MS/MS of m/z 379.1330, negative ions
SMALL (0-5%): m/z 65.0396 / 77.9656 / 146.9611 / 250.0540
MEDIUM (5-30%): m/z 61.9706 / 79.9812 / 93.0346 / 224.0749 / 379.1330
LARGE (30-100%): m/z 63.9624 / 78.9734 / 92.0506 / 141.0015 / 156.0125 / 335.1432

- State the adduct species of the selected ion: [M-H]-
- Possible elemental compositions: C21H21ClN4O (-0.3 ppm), C18H24N2O5S (-0.8 ppm), C18H30ClFOS2 (-2.1 ppm), C26H20O3 (-2.5 ppm); 61 CHNOPSFCl formulas within 5 ppm
- Determine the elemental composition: C18H24N2O5S
- Annotate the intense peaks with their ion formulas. 335.1432 C17H23N2O3S-, 156.0125 C6H6NO2S-, 141.0015 C6H5O2S-, 92.0506 C6H6N-, 63.9624 O2S-
- Determine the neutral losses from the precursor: CO2 (carbon dioxide) to 335.1432
- Functional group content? carboxylic acid; amide; sulfonamide; benzene ring; piperidine
- Canonical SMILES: C=CCC(C)NC(=O)C1CCN(S(=O)(=O)c2ccc(C(=O)O)cc2)CC1
- Instrument: Orbitrap ID-X, MSn scans merged into one pseudo-MS2
- Energy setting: merged NCE 20/30/40/60
